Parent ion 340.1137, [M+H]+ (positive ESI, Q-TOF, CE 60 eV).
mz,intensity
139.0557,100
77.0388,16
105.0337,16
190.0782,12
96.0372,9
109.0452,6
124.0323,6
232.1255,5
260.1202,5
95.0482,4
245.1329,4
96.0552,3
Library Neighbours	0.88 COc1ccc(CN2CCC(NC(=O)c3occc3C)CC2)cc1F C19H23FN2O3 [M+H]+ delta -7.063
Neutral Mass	339.1053
Candidate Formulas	C13H23FNO4PS (-1.5 ppm), C15H18FN3O3S (+3.3 ppm), C11H18FN3O8 (-4.0 ppm), C7H14F5N7O3 (-4.1 ppm), C9H19Cl2N9O (-7.5 ppm); 74 CHNOPSFCl formulas within 10 ppm
Formula	C15H18FN3O3S
Fragments	139.0557 C8H8FO+, 105.0337 C7H5O+, 77.0388 C6H5+
Groups	sulfone, methoxy, benzene ring, aryl fluoride
Smiles	C1CCCCn2c1nnc2S(=O)(=O)Cc1ccc(OC)c(F)c1
